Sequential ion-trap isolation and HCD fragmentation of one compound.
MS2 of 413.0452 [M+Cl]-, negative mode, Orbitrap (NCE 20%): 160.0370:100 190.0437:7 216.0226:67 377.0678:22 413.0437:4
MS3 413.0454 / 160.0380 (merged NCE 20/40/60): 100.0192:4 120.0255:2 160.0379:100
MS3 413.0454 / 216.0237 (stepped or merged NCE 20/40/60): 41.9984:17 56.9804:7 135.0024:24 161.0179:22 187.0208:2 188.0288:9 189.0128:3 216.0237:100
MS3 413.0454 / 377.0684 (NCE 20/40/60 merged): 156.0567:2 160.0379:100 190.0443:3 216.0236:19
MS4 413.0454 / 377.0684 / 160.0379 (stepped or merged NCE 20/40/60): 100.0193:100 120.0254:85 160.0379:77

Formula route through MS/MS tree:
C17H13ClF3N4OS-, minus C10H8ClN3OS gives C7H5F3N-
C17H13ClF3N4OS-, minus C7H7ClF3N gives C10H6N3OS-
C17H13ClF3N4OS-, minus ClH gives C17H12F3N4OS-, minus C10H7N3OS gives C7H5F3N-
1. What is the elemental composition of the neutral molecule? C17H13F3N4OS
2. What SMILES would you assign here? O=C(NCc1nccnc1-c1ccsc1)Nc1ccc(C(F)(F)F)cc1
